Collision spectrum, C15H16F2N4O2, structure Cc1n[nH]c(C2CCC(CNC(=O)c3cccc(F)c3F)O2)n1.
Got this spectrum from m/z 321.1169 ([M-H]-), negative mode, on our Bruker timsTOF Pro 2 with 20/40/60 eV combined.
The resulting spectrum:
Abundant, over 30%: 321.1167 [C15H15F2N4O2-], 122.0723 [C6H8N3-]. Less abundant, 5 to 30%: 301.1107 [C15H14FN4O2-], 207.0889 [C9H11N4O2-], 178.0315 [C9H5FNO2-], 150.0362 [C8H5FNO-], 113.0208 [C6H3F2-], 93.0146 [C6H2F-]. Low abundance, up to 5%: 303.1055 [C15H13F2N4O-], 283.0995 [C15H12FN4O-], 281.1047 [C15H13N4O2-], 198.0372 [C9H6F2NO2-], 121.0646, 110.0365 [C4H4N3O-], 73.0084 [C6H-].
CCS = 180.7
